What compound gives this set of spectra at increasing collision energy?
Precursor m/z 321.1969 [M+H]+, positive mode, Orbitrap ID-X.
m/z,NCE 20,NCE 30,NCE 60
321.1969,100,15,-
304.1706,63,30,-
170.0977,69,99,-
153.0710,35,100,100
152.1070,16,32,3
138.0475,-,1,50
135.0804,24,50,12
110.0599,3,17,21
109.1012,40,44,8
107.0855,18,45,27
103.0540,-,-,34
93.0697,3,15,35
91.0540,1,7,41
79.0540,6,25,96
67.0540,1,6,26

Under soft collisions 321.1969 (C18H26FN2O2+) leads; under hard collisions 153.0710 (C9H10FO+) leads.
FRAGMENTS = 304.1706 C18H23FNO2+, 170.0977 C9H13FNO+, 153.0710 C9H10FO+, 152.1070 C9H14NO+, 138.0475 C8H7FO+, 135.0804 C9H11O+, 110.0599 C6H8NO+, 109.1012 C8H13+
FORMULA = C18H25FN2O2
SMILES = COc1ccc(F)cc1CCNC(=O)C1CC12CCC(N)CC2
